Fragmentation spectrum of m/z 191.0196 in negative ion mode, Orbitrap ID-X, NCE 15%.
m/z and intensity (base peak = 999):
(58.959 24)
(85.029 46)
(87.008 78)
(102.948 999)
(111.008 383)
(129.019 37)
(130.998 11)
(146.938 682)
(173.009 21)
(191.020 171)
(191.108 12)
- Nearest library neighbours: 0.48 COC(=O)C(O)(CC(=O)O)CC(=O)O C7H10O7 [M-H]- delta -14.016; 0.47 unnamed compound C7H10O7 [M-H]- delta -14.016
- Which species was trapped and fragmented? [M-H]-
- Neutral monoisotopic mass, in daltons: 192.0270
- Candidate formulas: C6H8O7 (-0.7 ppm), C7H7ClF2N2 (+1.5 ppm)
- Formula: C6H8O7
- How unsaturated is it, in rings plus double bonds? 3
